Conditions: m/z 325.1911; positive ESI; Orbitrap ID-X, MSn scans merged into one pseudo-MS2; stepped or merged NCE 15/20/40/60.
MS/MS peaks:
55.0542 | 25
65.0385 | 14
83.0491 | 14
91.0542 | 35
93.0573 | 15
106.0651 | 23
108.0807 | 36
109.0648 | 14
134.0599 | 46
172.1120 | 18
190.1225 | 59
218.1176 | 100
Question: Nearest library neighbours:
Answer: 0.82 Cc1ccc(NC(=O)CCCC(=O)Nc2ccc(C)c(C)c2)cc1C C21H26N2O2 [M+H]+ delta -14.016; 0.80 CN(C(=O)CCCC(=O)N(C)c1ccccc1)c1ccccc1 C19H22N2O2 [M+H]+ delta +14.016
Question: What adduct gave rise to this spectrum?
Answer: [M+H]+
Question: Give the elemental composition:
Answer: C20H24N2O2
Question: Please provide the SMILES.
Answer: Cc1cccc(NC(=O)CCCCC(=O)Nc2cccc(C)c2)c1
